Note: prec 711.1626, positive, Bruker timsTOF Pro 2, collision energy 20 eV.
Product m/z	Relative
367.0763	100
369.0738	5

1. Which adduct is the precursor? [2M+Na]+
2. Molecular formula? C15H13FN6OS
